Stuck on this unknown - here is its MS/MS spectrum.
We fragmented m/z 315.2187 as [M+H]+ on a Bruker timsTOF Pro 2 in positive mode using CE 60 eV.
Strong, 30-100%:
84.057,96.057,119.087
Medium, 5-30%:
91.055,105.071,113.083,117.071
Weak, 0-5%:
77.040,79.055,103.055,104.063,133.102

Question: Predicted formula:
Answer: C18H26N4O
Question: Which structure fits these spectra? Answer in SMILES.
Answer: c1cc(CCC(=O)NCCc2nncn2C(C)C)ccc1CC
